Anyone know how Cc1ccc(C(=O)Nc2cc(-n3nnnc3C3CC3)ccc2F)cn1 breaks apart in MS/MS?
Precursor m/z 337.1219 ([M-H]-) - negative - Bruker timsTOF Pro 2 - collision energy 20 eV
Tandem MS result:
**BIG PEAKS** 317.1159 [C17H13N6O-]; 289.1097
**MID-SIZE PEAKS** 337.1229 [C17H14FN6O-]; 172.0647; 248.0706; 274.0866; 117.0461 [C7H5N2-]
**SMALL PEAKS** 288.1022
